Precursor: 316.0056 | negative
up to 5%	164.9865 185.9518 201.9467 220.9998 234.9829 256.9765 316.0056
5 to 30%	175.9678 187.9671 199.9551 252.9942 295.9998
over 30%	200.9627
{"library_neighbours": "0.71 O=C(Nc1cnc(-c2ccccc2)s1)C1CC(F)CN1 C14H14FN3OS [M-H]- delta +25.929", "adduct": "[M-H]-", "formula": "C12H10Cl2FN3O2", "fragments": "252.9942 C11H7Cl2N2O-, 200.9627 C7H3Cl2N2O-, 199.9551 C7H2Cl2N2O-", "smiles": "NC(=O)C1CC(F)CN1c1nc2cc(Cl)cc(Cl)c2o1", "instrument": "Bruker timsTOF Pro 2", "collision_energy": "40 eV", "ccs": "165.1"}
